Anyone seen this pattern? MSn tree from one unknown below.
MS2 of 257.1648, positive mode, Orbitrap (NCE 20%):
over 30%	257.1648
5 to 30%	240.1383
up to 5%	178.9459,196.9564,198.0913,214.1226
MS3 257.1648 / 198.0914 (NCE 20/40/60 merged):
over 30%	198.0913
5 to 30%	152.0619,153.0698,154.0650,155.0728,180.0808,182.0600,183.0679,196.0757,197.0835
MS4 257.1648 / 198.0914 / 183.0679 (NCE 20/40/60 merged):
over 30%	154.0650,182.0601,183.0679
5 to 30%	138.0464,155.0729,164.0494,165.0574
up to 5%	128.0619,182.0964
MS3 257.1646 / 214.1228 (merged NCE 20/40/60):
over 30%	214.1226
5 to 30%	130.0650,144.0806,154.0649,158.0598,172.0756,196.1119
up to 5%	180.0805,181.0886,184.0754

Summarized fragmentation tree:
C16H21N2O+, minus C3H9N gives C13H12NO+, minus CH3 gives C12H9NO+
C16H21N2O+, minus C2H5N gives C14H16NO+
How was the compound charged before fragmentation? [M+H]+. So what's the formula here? C16H20N2O. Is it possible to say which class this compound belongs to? Phenanthrolines. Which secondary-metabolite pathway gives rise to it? Alkaloids > Pseudoalkaloids. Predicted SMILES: CC1=CC2Cc3[nH]c(=O)ccc3C3(C1)NCCCC23. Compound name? huperzine b.
